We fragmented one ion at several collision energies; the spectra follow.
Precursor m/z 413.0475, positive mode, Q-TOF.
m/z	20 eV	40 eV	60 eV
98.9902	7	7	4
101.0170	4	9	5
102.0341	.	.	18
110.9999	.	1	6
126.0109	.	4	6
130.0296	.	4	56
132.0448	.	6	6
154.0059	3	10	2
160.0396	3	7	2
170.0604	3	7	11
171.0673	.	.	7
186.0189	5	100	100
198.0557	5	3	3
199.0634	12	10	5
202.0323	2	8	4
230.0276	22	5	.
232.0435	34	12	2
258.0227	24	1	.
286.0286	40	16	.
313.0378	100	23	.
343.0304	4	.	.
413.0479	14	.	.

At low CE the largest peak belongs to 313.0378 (C16H10ClN2O3+); by high CE, 186.0189 (C10H4NO3+) is largest.
1. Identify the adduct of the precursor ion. [M+H]+
2. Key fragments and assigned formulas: 313.0378 C16H10ClN2O3+, 286.0286 C13H8N3O3S+, 186.0189 C10H4NO3+, 130.0296 C8H4NO+, 102.0341 C7H4N+
3. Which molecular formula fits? C19H13ClN4O3S
4. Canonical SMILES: Cc1nnsc1C(=O)Nc1c(C(=O)Nc2cccc(Cl)c2)oc2ccccc12
